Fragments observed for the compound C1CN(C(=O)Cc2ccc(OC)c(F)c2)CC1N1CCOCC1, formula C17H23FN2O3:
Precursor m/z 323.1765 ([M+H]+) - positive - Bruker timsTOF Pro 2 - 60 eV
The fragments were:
#mz,relative abundance %,label
70.066,3,C4H8N+
77.039,11,C6H5+
86.060,3,C4H8NO+
91.055,3,C7H7+
96.038,6,C6H5F+
100.076,8,C5H10NO+
105.034,10,
109.045,5,C7H6F+
112.076,7,C6H10NO+
124.032,4,C7H5FO+
129.103,4,C6H13N2O+
139.056,100,C8H8FO+
